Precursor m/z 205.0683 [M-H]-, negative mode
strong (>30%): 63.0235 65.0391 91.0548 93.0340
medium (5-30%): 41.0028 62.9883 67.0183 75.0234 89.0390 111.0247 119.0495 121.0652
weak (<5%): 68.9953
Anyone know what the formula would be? C9H12F2O3
Assigned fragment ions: 91.0548 C7H7-, 65.0391 C5H5-, 63.0235 C5H3-
Putative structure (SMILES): C(=O)(O)C1(C2CCOCC2)CC1(F)F
Instrument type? Orbitrap ID-X
CE: 60% (normalized)
